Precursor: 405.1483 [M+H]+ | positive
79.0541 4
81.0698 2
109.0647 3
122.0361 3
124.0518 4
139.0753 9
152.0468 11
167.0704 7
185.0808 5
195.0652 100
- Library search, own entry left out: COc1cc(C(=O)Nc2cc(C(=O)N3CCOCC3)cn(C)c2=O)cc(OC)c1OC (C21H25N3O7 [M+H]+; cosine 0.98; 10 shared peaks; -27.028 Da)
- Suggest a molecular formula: C20H24N2O5S
- Fragmentation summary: 195.0652 C10H11O4+; 167.0704 C9H11O3+; 152.0468 C8H8O3+; 139.0753 C8H11O2+; 124.0518 C7H8O2+
- Give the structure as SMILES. COc1cc(C(=O)Nc2sc3c(c2C(N)=O)CCCCC3)cc(OC)c1OC
- Which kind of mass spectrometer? Orbitrap ID-X
- Energy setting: NCE 60
